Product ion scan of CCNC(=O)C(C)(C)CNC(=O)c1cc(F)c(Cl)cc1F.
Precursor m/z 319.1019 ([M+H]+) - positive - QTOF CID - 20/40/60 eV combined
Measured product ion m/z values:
[174.9769 ... 100 C7H2ClF2O+ | 274.0446 ... 33 C12H11ClF2NO2+ | 246.0499 ... 32 C11H11ClF2NO+ | 146.9812 ... 19 C6H2ClF2+ | 96.9844 ... 2]
Collision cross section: 172.0
